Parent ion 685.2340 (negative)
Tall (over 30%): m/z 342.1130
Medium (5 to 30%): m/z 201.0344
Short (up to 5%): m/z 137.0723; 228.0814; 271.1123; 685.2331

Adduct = [2M-H]-
Formula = C14H21N3O5S
Fragments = 342.1130 C14H20N3O5S-
Groups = carboxylic acid, sulfonamide, pyrrolidine, pyrazole
Smiles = CC1(C)CCN(S(=O)(=O)c2cnn(C3CCOC3)c2)C1C(=O)O
Name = 3,3-dimethyl-1-{[1-(oxolan-3-yl)-1H-pyrazol-4-yl]sulfonyl}pyrrolidine-2-carboxylic acid
Instrument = Bruker timsTOF Pro 2
Collision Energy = stepped 20/40/60 eV
Ccs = 241.8
